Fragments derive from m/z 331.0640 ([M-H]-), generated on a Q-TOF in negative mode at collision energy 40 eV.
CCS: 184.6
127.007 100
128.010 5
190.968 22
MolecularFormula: C12H17ClN4O3S. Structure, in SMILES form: CC(C)N1CCC(NS(=O)(=O)c2cc(Cl)cnc2N)C1=O.
